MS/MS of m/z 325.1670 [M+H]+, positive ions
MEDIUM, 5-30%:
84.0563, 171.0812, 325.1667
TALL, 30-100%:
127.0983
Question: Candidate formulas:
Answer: C18H20N4O2 (+3.4 ppm), C12H22F2N4O4 (-3.7 ppm), C15H30ClO3P (-7.4 ppm); 32 CHNOPSFCl formulas within 10 ppm
Question: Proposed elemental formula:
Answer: C18H20N4O2
Question: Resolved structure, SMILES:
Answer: COc1ccc2cccc(CC(=O)N(C)Cc3ncnn3C)c2c1
Question: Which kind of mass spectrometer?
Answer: Bruker timsTOF Pro 2
Question: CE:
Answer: 20 eV
Question: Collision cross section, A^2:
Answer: 169.2
